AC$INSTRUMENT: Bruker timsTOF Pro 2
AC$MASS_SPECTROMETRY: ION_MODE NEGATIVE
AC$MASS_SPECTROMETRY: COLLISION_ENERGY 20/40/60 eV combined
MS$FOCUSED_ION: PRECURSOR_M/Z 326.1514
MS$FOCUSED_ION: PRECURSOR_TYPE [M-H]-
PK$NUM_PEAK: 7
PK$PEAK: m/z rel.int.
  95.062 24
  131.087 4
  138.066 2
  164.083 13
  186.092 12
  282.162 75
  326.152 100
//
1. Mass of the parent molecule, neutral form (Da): 327.1583
2. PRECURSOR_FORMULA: C18H20N3O3-
3. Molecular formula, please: C18H21N3O3
4. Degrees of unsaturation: 10
5. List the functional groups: carboxylic acid, amide, benzene ring, piperidine, pyrazole
6. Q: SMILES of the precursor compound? CCn1ccc(C(=O)N2CCC(c3ccccc3C(=O)O)CC2)n1
